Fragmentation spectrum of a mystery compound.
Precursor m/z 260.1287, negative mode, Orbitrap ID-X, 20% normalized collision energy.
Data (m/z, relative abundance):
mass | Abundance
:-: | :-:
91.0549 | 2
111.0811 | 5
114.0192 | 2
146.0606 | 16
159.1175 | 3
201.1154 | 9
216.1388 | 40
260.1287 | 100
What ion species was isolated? [M-H]-. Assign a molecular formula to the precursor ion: C15H18NO3-. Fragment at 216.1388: C14H18NO-. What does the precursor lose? CO2 (carbon dioxide) to 216.1388. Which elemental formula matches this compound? C15H19NO3. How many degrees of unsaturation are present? 7. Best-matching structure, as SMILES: CN(CC(=O)O)C(=O)C1(c2ccccc2)CCCC1.
